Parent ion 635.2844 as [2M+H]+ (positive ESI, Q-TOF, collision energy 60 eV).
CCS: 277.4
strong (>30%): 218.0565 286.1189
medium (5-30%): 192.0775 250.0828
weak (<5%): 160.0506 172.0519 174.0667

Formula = C16H19N3O4
Smiles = C1CCCC1OCC(=O)Nc1ccc2[nH]nc(C(=O)OC)c2c1
Name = methyl 5-[2-(cyclopentyloxy)acetamido]-1H-indazole-3-carboxylate
